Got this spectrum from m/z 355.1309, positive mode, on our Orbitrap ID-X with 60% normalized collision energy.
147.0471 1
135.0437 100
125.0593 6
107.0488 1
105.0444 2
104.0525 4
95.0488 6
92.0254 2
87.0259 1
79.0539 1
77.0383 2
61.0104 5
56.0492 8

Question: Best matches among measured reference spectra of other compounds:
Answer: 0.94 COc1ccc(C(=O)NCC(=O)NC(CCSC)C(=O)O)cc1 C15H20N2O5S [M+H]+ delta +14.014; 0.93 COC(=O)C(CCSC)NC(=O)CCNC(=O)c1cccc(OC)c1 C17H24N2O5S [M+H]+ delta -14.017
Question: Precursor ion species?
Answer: [M+H]+
Question: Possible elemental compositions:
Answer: C11H22F4N2O4S (0.0 ppm), C9H16F6N6O2 (-0.8 ppm), C16H22N2O5S (-3.7 ppm), C12H23F5N2S2 (+3.8 ppm), C15H28FO2PS2 (-4.6 ppm); 49 CHNOPSFCl formulas within 5 ppm
Question: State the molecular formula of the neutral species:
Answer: C16H22N2O5S
Question: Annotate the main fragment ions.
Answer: 135.0437 C8H7O2+; 104.0525 C4H10NS+; 95.0488 C6H7O+; 61.0104 C2H5S+; 56.0492 C3H6N+
Question: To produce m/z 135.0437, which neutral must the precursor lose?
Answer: C8H16N2O3S
Question: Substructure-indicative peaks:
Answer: 135.0437 = methylenedioxybenzyl or methoxybenzoyl
Question: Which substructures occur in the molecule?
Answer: ester, amide, methoxy, thioether, benzene ring
Question: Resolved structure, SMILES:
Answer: COC(=O)C(CCSC)NC(=O)CNC(=O)c1ccc(OC)cc1
Question: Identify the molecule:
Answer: methyl N-((4-methoxyphenyl)carbonyl)glycylmethioninate
